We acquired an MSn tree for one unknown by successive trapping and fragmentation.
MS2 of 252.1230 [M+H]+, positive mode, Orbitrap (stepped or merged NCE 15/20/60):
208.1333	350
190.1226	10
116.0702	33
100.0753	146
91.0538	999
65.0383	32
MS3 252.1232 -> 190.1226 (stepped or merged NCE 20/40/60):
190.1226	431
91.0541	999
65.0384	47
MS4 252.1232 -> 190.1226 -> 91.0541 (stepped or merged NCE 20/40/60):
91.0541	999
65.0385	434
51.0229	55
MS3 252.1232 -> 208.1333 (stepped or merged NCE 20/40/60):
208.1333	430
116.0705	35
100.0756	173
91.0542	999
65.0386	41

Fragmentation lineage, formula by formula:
C13H18NO4+ -(CH2O3)-> C12H16NO+ -(C5H9NO)-> C7H7+
C13H18NO4+ -(CO2)-> C12H18NO2+
{"formula": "C13H17NO4", "smiles": "O=C(OCc1ccccc1)N1CC(O)CC1CO"}
